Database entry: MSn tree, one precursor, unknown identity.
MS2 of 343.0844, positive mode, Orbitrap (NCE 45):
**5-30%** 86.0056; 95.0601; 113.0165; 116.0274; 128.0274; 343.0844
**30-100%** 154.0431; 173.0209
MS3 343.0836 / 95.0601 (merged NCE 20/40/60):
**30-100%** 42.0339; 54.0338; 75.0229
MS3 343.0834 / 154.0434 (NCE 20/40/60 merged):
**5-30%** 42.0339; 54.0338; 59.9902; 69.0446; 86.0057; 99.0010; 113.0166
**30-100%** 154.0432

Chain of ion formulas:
C14H14F3N4OS+, minus C8H6F3NO gives C6H8N3S+
Q: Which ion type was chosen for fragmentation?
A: [M+H]+
Q: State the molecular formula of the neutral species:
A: C14H13F3N4OS
Q: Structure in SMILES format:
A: FC(F)(F)c1ccccc1C(=O)NC1CN(c2nnc(C)s2)C1
